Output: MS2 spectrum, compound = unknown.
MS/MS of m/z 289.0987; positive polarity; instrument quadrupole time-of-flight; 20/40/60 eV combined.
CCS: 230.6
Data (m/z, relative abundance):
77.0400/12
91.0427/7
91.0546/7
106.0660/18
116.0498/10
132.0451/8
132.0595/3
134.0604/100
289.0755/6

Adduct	[M+H]+
Precursor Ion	C15H14FN2O3+
Fragments	134.0604 C8H8NO+, 116.0498 C8H6N+, 91.0546 C7H7+
Formula	C15H13FN2O3
Groups	carboxylic acid; amide; aniline nitrogen; benzene ring; aryl fluoride
Smiles	CNc1ccccc1C(=O)Nc1ccc(F)c(C(=O)O)c1
